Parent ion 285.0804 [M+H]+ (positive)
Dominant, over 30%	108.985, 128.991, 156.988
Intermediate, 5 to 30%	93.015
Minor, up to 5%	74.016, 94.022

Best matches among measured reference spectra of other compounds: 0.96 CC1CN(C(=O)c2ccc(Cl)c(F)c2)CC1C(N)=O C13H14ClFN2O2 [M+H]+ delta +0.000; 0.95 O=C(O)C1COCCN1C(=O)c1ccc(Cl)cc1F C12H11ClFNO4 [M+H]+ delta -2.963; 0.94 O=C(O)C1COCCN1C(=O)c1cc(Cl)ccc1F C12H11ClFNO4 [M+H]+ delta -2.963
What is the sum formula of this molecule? C13H14ClFN2O2
Calculated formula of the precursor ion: C13H15ClFN2O2+
What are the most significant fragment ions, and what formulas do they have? 128.991 C6H3ClF+, 93.015 C6H2F+
Top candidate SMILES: CC1CN(C(=O)c2ccc(Cl)cc2F)CC1C(N)=O
Instrument: Bruker timsTOF Pro 2
Energy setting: 60 eV
CCS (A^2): 159.7
